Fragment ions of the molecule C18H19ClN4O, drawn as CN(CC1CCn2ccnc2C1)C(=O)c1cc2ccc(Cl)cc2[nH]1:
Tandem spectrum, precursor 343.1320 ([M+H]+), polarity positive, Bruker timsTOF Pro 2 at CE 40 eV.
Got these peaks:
- major: 135.0923 [C8H11N2+]; 166.1345 [C9H16N3+]; 178.0063 [C9H5ClNO+]
- moderate: 121.0766 [C7H9N2+]; 325.1218 [C18H18ClN4+]
- minor: 133.0766 [C8H9N2+]; 150.0118 [C8H5ClN+]; 297.0904 [C16H14ClN4+]
CCS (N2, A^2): 185.5
